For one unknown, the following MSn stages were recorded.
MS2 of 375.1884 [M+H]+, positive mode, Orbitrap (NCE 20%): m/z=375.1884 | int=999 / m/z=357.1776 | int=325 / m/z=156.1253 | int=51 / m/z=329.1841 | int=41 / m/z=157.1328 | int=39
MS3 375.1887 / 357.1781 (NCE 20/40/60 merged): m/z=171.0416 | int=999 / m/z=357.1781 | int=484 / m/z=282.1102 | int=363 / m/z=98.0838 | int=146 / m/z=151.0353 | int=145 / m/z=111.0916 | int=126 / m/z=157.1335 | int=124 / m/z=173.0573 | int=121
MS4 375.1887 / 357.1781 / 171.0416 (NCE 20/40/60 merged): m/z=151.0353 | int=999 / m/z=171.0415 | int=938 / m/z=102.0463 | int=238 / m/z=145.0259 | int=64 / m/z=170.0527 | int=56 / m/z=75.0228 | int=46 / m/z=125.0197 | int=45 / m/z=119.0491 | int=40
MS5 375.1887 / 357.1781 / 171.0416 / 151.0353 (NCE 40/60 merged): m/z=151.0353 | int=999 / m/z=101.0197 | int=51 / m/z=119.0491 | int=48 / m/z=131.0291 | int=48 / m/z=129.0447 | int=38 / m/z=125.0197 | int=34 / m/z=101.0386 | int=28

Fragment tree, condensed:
C18H26F3N2O3+, minus H2O gives C18H24F3N2O2+, minus C9H18N2O2 gives C9H6F3+, minus FH gives C9H5F2+
{"formula": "C18H25F3N2O3", "smiles": "CC(O)CN1CCN(C(=O)C(C)(O)c2ccccc2C(F)(F)F)CC1C"}
